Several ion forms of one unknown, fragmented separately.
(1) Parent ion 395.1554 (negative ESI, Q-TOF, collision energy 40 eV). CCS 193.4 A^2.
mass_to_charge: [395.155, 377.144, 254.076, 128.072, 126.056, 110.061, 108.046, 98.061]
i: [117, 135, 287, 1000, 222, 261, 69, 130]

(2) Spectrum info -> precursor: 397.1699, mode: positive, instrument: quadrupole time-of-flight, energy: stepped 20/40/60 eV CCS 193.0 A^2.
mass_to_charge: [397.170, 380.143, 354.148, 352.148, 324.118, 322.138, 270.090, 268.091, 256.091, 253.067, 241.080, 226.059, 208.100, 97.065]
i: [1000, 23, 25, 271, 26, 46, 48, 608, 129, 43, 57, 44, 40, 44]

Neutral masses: 396.1627 from 395.1554 as [M-H]-, 396.1626 from 397.1699 as [M+H]+.
1. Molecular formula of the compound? C21H24N4O2S
2. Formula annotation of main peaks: from the [M+H]+ precursor, 352.148 C20H22N3OS+, 322.138 C19H20N3S+, 268.091 C15H14N3S+, 256.091 C14H14N3S+, 241.080 C14H13N2S+
3. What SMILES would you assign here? Cc1ccc(-c2csc3ncnc(NCC4(C(N)=O)CCOCC4)c23)cc1C
